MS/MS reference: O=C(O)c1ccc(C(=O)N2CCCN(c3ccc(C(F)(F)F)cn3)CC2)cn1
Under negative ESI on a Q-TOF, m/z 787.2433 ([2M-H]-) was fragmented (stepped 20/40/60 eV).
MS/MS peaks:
peak_mz:
147.056 393.118
abundance:
3 100
CCS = 277.1
